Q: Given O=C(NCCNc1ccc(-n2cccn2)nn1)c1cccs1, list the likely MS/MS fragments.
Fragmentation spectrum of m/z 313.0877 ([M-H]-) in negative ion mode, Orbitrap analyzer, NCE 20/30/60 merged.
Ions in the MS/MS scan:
+++ above 30% of base peak: 41.9980; 82.9955; 229.0836; 313.0874
++ 5-30%: 160.0620
